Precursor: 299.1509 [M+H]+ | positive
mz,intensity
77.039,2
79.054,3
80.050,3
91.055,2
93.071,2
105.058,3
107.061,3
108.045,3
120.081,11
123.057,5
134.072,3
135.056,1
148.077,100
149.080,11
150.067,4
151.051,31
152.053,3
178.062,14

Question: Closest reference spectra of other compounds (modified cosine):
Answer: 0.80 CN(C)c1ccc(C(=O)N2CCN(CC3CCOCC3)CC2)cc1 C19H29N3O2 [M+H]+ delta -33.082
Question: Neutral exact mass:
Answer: 298.1430
Question: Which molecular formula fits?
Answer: C16H18N4O2
Question: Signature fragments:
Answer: 77.039 = phenyl
Question: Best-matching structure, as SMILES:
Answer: CN(C)c1ccc(C(=O)N2CCc3nc[nH]c(=O)c3C2)cc1
Question: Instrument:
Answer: Bruker timsTOF Pro 2
Question: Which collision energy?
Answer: 40 eV
Question: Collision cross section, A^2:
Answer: 172.2
